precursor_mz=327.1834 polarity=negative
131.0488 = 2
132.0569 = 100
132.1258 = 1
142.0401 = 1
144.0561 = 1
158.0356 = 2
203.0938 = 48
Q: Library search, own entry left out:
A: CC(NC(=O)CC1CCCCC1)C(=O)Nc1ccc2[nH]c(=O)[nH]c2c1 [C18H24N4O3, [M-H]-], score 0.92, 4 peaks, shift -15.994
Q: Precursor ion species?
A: [M-H]-
Q: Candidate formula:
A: C18H24N4O2
Q: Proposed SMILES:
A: CC(NC(=O)CC1CCCCC1)C(=O)Nc1cccc2[nH]cnc12
Q: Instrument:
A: Bruker timsTOF Pro 2
Q: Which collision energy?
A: 40 eV
Q: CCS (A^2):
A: 187.4
